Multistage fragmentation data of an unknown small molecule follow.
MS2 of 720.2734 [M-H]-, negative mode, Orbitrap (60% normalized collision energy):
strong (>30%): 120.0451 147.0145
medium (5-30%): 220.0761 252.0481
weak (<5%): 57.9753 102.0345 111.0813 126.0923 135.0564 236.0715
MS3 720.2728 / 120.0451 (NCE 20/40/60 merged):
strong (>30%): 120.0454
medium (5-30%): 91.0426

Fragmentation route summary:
C41H42N3O7S-, minus C34H36N2O6S gives C7H6NO-
1. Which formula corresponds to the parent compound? C41H43N3O7S
2. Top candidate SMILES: O=C(CCCCCCC(=O)Nc1ccc(C2OC(CSc3nc(-c4ccccc4)c(-c4ccccc4)o3)CC(c3ccc(CO)cc3)O2)cc1)NO
3. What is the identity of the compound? Tubacin
